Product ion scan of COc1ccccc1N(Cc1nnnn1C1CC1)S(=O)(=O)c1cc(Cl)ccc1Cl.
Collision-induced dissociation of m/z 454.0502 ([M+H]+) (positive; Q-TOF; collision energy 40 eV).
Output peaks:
ABUNDANT at m/z 120.045 [C7H6NO+], 135.069, 136.076 [C8H10NO+].
LESS ABUNDANT at m/z 106.066 [C7H8N+], 134.061 [C8H8NO+], 162.082, 188.083, 245.128.
